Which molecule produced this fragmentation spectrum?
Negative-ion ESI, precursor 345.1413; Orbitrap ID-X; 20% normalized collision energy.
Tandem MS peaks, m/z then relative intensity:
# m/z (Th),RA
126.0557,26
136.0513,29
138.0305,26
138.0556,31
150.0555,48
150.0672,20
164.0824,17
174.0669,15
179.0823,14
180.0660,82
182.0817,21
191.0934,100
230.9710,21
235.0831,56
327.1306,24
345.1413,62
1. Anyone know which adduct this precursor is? [M-H]-
2. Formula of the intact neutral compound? C13H22N4O7
3. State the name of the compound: Laninamivir
4. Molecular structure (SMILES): COC(C(O)CO)C1OC(C(=O)O)=CC(N=C(N)N)C1NC(C)=O
